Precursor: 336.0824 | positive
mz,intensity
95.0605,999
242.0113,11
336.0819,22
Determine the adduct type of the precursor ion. [M+H]+. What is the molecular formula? C14H18BrN5. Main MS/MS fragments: 95.0605 C5H7N2+. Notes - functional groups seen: tertiary amine, pyridine, piperazine, pyrazole, aryl bromide. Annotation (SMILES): Cn1cc(CN2CCN(c3ccc(Br)cn3)CC2)cn1. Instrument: Bruker timsTOF Pro 2. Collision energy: 20/40/60 eV combined. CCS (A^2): 171.3.
